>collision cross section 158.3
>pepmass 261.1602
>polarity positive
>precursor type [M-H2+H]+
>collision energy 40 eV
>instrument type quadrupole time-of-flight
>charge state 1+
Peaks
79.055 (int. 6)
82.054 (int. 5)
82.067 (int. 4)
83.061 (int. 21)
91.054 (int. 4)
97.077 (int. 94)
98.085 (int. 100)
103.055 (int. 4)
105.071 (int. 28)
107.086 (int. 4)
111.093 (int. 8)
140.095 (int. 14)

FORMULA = C15H22N2O2
SMILES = Cc1ccc(OCCC(=O)N2CCC(N)C2)cc1C
